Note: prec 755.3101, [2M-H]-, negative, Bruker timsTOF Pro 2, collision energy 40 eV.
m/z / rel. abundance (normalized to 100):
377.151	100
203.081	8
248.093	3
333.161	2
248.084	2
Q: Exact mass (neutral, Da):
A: 378.1580
Q: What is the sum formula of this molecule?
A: C22H22N2O4
Q: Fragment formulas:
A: 377.151 C22H21N2O4-, 248.093 C13H14NO4-, 203.081 C11H11N2O2-
Q: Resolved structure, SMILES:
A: O=C(CC1CCOc2ccccc21)NC(Cc1c[nH]c2ccccc12)C(=O)O
